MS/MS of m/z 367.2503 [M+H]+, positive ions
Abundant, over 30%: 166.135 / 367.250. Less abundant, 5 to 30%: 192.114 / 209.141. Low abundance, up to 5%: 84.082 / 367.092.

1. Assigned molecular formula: C22H30N4O
2. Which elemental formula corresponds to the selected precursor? C22H31N4O+
3. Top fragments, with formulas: 209.141 C10H17N4O+, 192.114 C10H14N3O+, 166.135 C9H16N3+
4. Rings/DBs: 10
5. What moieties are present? urea, benzene ring, piperidine, pyrazole
6. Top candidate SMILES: C1C(Cc2ccccc2)CCC1NC(=O)N1CCC(c2ccnn2C)CC1
7. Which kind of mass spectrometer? Bruker timsTOF Pro 2
8. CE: 20 eV
9. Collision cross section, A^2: 182.7
